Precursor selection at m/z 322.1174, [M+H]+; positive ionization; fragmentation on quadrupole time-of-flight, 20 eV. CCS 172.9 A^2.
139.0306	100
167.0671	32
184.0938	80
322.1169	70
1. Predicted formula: C16H14F3N3O
2. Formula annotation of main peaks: 184.0938 C10H12F2N+, 167.0671 C10H9F2+, 139.0306 C6H4FN2O+
3. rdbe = 10
4. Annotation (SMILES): O=C(Nc1cncc(F)c1)N1CCCC1c1ccc(F)cc1F
